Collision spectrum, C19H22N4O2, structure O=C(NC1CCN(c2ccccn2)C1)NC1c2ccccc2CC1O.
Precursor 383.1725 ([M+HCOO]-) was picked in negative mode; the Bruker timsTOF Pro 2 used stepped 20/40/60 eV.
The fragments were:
(130.066 1.00) (148.077 0.27) (319.157 0.87) (337.168 0.65).
Collision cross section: 199.2
